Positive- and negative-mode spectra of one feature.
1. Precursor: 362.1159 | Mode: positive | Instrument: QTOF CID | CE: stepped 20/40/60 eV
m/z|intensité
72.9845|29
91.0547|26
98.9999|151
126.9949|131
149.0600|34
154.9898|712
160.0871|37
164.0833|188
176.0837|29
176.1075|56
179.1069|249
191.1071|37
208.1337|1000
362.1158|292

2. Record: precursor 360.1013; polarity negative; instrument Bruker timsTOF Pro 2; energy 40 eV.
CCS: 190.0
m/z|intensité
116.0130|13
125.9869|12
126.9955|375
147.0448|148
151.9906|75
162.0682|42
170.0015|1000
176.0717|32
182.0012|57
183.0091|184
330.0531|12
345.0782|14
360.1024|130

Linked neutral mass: 361.1086 from 362.1159 as [M+H]+; 361.1086 from 360.1013 as [M-H]-
Question: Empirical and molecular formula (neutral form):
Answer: C19H20ClNO4
Question: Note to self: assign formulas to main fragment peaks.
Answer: from the [M-H]- precursor, 182.0012 C8H5ClNO2-; 170.0015 C7H5ClNO2-; 151.9906 C7H3ClNO-; 147.0448 C9H7O2-; 126.9955 C6H4ClO-
Question: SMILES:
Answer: COc1cc2c(cc1OC)CCN(C(=O)c1cc(Cl)ccc1O)CC2
